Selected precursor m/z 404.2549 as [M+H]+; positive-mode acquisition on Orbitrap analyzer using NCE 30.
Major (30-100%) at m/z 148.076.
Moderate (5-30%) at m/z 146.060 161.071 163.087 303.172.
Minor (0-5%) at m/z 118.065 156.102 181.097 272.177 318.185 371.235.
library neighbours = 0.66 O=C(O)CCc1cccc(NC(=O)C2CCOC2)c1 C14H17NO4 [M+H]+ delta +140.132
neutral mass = 403.2471
formula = C22H33N3O4
fragments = 371.235 C22H31N2O3+, 303.172 C17H23N2O3+, 163.087 C9H11N2O+, 161.071 C9H9N2O+, 148.076 C9H10NO+, 146.060 C9H8NO+
smiles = C1CCCCC1C(NCc1ccc(CCC(=O)NO)nc1)C(=O)OC1CCCC1
name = HDAC-IN-3
